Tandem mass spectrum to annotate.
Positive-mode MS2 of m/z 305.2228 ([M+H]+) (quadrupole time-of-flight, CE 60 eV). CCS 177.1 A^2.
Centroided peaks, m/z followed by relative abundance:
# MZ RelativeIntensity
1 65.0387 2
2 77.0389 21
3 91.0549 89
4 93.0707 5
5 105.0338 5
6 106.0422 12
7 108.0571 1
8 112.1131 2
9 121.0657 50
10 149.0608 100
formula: C18H28N2O2
smiles: COc1cc(C(=O)NCCCN2CCCCC2C)ccc1C
